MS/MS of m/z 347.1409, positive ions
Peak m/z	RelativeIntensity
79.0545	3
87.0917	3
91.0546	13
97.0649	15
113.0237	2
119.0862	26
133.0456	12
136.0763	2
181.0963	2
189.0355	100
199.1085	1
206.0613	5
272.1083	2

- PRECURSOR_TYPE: [M+H]+
- Formulas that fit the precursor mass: C13H22F4N2O2S (-0.5 ppm), C19H15FN6 (-1.7 ppm), C18H19FN2O4 (+2.1 ppm), C10H26N4O5S2 (-2.4 ppm); 80 CHNOPSFCl formulas within 10 ppm
- Identify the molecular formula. C18H19FN2O4
- Assign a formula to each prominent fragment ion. 206.0613 C11H9FNO2+, 189.0355 C11H6FO2+, 133.0456 C9H6F+, 97.0649 C6H9O+, 79.0545 C6H7+
- Identify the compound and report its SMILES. NC(=O)C1(CNC(=O)c2ccc(-c3ccccc3F)o2)CCOCC1
- Instrument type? Bruker timsTOF Pro 2
- Which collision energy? 40 eV
- CCS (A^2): 181.3
